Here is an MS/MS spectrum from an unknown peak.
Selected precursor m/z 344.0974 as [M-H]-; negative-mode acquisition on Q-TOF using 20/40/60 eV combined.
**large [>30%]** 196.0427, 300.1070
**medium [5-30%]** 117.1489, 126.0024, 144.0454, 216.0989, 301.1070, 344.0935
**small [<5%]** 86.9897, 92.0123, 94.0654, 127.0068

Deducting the [M-H]- adduct from the precursor gives 344.0974 + 1.0073 = 345.1047 Da.
Mass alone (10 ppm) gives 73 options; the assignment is C18H19NO4S, error +3.5 ppm, RDBE 10.
Here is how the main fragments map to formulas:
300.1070 C17H18NO2S-, loss of carbon dioxide (CO2)
196.0427 C9H10NO2S-, loss of C9H8O2
126.0024 C5H4NOS-, loss of C13H14O3
Result: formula C18H19NO4S, SMILES O=C(O)c1csc(C(=O)NCC2(CO)CCC2c2ccccc2)c1
